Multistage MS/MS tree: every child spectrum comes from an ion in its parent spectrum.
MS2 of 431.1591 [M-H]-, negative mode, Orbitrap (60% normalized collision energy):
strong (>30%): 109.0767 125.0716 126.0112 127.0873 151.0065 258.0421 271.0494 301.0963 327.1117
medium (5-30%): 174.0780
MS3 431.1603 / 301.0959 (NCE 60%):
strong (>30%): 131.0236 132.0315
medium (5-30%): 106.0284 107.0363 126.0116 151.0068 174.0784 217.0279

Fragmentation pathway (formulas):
C20H24ClN6O3-, minus C6H10O3 gives C14H14ClN6-
Question: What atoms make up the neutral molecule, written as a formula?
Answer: C20H25ClN6O3
Question: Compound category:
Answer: Imidazopyrimidines / Purines and purine derivatives
Question: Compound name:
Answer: Purvalanol B
Question: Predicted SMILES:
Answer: CC(C)C(CO)Nc1nc(Nc2ccc(C(=O)O)c(Cl)c2)c2ncn(C(C)C)c2n1
